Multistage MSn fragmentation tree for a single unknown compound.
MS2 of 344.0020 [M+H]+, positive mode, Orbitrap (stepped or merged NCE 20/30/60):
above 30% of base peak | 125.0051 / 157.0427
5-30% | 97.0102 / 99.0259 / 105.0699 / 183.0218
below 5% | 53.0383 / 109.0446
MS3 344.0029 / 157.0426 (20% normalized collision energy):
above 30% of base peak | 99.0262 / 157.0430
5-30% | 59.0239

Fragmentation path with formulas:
C13H12Cl2N3O2S+, minus C7H3Cl2NO gives C6H9N2OS+
1. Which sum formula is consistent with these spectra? C13H11Cl2N3O2S
2. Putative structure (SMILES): Cc1ccsc1C(=O)NNC(=O)Nc1ccc(Cl)c(Cl)c1
3. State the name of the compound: N-(3,4-dichlorophenyl)-2-[(3-methylthien-2-yl)carbonyl]hydrazinecarboxamide
